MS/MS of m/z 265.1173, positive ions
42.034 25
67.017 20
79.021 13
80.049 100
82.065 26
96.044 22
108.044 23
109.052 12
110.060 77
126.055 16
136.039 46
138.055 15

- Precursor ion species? [M+H]+
- Neutral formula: C13H16N2O4
- What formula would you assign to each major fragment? 136.039 C7H6NO2+, 110.060 C6H8NO+, 80.049 C5H6N+
- Can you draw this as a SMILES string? Cn1ccc(C(=O)N2CCC(C(=O)O)CC2)cc1=O
- Which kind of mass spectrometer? Orbitrap ID-X
- Which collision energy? NCE 60%
